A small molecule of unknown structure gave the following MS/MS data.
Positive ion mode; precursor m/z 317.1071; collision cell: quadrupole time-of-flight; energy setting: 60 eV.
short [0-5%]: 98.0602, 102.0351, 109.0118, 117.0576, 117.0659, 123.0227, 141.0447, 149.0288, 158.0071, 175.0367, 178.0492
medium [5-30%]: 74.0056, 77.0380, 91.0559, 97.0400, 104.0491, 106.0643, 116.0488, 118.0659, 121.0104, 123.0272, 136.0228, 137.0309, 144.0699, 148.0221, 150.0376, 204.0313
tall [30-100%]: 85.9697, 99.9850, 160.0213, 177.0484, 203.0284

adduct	[M+H]+
formula	C15H16N4O2S
name	1-(6-oxopiperidin-3-yl)-3-(3-phenyl-1,2-thiazol-5-yl)urea
smiles	O=C1CCC(NC(=O)Nc2cc(-c3ccccc3)ns2)CN1
